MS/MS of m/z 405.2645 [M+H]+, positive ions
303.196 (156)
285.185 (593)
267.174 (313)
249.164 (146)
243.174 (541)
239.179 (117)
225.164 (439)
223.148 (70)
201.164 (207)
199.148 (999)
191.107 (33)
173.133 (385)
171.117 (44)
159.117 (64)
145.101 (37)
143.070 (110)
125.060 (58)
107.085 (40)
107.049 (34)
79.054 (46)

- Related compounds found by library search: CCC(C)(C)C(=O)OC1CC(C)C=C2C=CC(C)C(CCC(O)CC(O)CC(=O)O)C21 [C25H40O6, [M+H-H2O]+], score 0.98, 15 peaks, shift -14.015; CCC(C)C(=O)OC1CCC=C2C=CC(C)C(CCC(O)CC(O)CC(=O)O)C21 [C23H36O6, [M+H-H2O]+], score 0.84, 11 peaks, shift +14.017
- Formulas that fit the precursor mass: C15H30F2N10O (0.0 ppm), C21H37FO6 (-0.5 ppm), C17H36N6O3S (+0.7 ppm), C24H36O5 (+2.3 ppm); 20 CHNOPSFCl formulas within 5 ppm
- State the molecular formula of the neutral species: C24H36O5
- Which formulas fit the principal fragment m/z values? 303.196 C19H27O3+, 285.185 C19H25O2+, 267.174 C19H23O+, 243.174 C17H23O+, 225.164 C17H21+, 201.164 C15H21+, 199.148 C15H19+, 173.133 C13H17+
- Chemical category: Organoheterocyclic compounds > Lactones > Delta valerolactones
- Biosynthetic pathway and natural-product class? Polyketides / Cyclic polyketides
- Groups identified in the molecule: ester; lactone; alcohol
- Chemical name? lovastatin
- Give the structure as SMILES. OC1CC(=O)OC(CCC2C(C)C=CC3=CC(C)CC(OC(=O)C(C)CC)C32)C1
- Taxonomic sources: Aspergillus terreus, Monascus ruber, Monascus purpureus and 2 more
- MS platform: Orbitrap ID-X
- CE: 15% (normalized)
